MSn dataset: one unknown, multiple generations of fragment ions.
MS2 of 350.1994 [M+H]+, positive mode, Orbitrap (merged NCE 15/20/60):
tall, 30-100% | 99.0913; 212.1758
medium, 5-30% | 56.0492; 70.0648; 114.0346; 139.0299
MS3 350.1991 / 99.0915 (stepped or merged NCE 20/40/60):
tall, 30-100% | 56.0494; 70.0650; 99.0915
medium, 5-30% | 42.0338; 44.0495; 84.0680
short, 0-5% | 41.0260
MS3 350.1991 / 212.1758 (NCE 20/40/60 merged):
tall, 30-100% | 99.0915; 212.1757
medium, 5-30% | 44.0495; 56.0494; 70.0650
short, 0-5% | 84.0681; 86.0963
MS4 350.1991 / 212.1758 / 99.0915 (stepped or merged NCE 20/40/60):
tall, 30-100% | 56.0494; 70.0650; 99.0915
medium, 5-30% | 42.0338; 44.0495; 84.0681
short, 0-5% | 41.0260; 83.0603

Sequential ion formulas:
C17H25FN5O2+, minus C12H14FN3O2 gives C5H11N2+
C17H25FN5O2+, minus C6H3FN2O gives C11H22N3O+, minus C6H11NO gives C5H11N2+
Neutral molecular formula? C17H24FN5O2. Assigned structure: O=C(CN1CCN(C(=O)Nc2ccc(F)cn2)CC1)N1CCCCC1.
